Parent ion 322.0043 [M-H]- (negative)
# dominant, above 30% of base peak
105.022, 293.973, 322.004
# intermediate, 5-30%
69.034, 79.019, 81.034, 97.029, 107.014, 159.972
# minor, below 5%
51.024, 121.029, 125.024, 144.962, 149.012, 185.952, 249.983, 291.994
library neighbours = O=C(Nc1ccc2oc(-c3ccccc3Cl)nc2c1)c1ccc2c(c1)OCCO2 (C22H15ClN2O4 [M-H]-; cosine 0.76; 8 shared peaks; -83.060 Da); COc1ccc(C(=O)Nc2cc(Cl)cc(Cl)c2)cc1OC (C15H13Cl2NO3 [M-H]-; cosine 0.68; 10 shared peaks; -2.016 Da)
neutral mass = 323.0116
candidate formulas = C15H11Cl2NO3 (-0.1 ppm), C14H3ClFN7 (-2.1 ppm), C8H12F3NO5S2 (+2.1 ppm), C16H6ClF4N (-2.8 ppm); 40 CHNOPSFCl formulas within 5 ppm
formula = C15H11Cl2NO3
precursor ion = C15H10Cl2NO3-
fragments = 293.973 C13H6Cl2NO3-, 291.994 C14H8Cl2NO2-, 159.972 C6H4Cl2N-, 107.014 C6H3O2-, 105.022 C6H3NO-, 81.034 C5H5O-, 79.019 C5H3O-
rdbe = 10
smiles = O=C(Nc1cc(Cl)cc(Cl)c1)c1ccc2c(c1)OCCO2
instrument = Orbitrap ID-X, MSn scans merged into one pseudo-MS2
collision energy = NCE 20/40/45/60 merged
